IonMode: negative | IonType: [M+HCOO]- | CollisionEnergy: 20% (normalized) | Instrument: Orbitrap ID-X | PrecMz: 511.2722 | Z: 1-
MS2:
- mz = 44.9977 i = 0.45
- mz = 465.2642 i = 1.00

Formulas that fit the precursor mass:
C22H36ClFN8 (+1.0 ppm), C30H34N4O (+1.6 ppm), C16H38ClF3N8O2 (-3.9 ppm); 49 CHNOPSFCl formulas within 5 ppm
Identify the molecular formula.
C30H34N4O
Main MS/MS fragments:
465.2642 C30H33N4O-
What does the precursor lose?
CH2O2 (formic acid from the adduct) to 465.2642
Which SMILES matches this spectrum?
N#Cc1ccc(CNC(=O)CCCCCN2CCN(c3ccccc3-c3ccccc3)CC2)cc1
What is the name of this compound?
4-(1,1'-Biphenyl)-2-yl-N-((4-cyanophenyl)methyl)-1-piperazinehexanamide
